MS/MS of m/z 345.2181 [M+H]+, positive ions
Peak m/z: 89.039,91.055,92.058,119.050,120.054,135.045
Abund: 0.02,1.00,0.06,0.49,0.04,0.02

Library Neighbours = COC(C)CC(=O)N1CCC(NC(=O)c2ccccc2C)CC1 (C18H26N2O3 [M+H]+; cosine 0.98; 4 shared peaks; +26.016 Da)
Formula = C20H28N2O3
Rdbe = 8
Smiles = O=C(O)CC1CCCN(C(=O)c2cccc(CN3CCCC3)c2)CC1
Instrument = Bruker timsTOF Pro 2
Collision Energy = 60 eV
Ccs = 181.0
